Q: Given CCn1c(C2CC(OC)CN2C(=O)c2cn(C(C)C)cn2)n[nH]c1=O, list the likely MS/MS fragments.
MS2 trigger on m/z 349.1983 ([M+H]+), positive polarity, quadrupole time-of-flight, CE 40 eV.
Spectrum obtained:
s > 30 % | 95.0250 [C4H3N2O+]	137.0719 [C7H9N2O+]
m 5–30 % | 164.0825 [C8H10N3O+]
w ≤ 5 % | 136.0514 [C6H6N3O+]	155.0823
Collision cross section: 185.5
